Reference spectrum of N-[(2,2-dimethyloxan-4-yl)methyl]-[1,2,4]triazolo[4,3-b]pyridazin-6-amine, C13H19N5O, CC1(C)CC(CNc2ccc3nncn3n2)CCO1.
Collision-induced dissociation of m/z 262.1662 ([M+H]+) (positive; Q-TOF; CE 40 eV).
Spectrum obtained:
262.1670=87% (C13H20N5O+), 206.1040=3% (C9H12N5O+), 176.0940=8% (C8H10N5+), 162.0786=8% (C7H8N5+), 149.0699=11%, 148.0625=28% (C6H6N5+), 136.0625=100% (C5H6N5+), 135.0551=10%,
121.0516=46% (C5H5N4+), 109.1021=3% (C8H13+), 108.0567=3%, 107.0491=2% (C7H7O+), 81.0711=3% (C6H9+), 81.0462=2%
